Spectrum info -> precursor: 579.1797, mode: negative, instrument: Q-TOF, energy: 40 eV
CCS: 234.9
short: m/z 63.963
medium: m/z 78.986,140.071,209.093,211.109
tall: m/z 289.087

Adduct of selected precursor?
[2M-H]-
Monoisotopic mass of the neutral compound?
290.0936
Precursor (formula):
C22H35N4O10S2-
Annotate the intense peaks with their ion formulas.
209.093 C10H13N2O3-; 140.071 C7H10NO2-; 78.986 CH3O2S-
Which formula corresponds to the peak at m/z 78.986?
CH3O2S-
Which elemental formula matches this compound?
C11H18N2O5S
How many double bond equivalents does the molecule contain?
4
Structural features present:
carboxylic acid, amide, sulfonamide, pyrrolidine
Predicted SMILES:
OC(=O)C1CC2CCC1N2C(=O)CN(C)S(C)(=O)=O
Proper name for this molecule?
7-[2-(N-methylmethanesulfonamido)acetyl]-7-azabicyclo[2.2.1]heptane-2-carboxylic acid
